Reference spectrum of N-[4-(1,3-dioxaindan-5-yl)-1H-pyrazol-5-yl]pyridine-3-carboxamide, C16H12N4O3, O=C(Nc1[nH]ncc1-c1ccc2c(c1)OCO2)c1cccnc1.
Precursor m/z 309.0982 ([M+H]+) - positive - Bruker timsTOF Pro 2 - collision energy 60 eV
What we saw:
(78.0349 100%); (80.0502 10%); (102.0347 9%); (105.0453 12%); (106.0296 13%); (114.0346 11%); (129.0459 31%); (156.0560 9%)
CCS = 179.2
